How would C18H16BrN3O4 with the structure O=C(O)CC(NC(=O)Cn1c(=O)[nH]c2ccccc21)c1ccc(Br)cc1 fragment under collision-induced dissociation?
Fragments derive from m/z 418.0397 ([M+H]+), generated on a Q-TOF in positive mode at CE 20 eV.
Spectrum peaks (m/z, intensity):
147.056; 33 / 175.051; 100 / 192.078; 94 / 208.960; 20 / 358.018; 23
CCS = 193.2
